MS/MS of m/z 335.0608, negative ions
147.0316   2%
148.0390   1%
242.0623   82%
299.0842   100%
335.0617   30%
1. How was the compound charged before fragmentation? [M-H]-
2. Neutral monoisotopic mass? 336.0677
3. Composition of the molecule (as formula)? C16H14ClFN2O3
4. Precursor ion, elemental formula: C16H13ClFN2O3-
5. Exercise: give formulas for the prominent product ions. 299.0842 C16H12FN2O3-; 242.0623 C14H9FNO2-
6. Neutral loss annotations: ClH (hydrogen chloride) to 299.0842
7. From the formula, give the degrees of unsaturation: 10
8. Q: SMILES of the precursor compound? CNC(=O)c1cc(NC(=O)Cc2ccc(O)cc2Cl)ccc1F
9. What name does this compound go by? 5-[2-(2-chloro-4-hydroxyphenyl)acetamido]-2-fluoro-N-methylbenzamide
10. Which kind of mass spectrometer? Bruker timsTOF Pro 2
11. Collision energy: 20 eV
12. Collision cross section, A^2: 167.3
